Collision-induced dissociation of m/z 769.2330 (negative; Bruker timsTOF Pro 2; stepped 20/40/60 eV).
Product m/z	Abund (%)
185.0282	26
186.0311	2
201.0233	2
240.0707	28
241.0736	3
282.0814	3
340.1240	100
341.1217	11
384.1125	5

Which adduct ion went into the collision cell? [2M-H]-. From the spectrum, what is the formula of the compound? C17H23NO7S. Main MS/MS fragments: 384.1125 C17H22NO7S-; 282.0814 C13H16NO4S-; 240.0707 C11H14NO3S-; 185.0282 C8H9O3S-. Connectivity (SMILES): COc1ccc(S(=O)(=O)N2CC(C)OC3(CCOC3)C2)c(CC(=O)O)c1.
